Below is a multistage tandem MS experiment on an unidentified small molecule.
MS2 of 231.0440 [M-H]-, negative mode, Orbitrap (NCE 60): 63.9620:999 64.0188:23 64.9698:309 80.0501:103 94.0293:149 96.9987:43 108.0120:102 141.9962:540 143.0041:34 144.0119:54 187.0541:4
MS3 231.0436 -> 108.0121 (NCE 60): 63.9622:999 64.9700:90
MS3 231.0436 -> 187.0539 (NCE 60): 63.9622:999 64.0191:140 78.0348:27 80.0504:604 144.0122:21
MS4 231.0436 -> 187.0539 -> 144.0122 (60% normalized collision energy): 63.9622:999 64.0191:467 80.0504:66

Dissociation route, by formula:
C8H11N2O4S- -(C6H5NO2)-> C2H6NO2S-
C8H11N2O4S- -(CO2)-> C7H11N2O2S- -(C2H5N)-> C5H6NO2S-
Composition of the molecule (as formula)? C8H12N2O4S
Give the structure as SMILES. CN(C)S(=O)(=O)c1cc(C(=O)O)n(C)c1
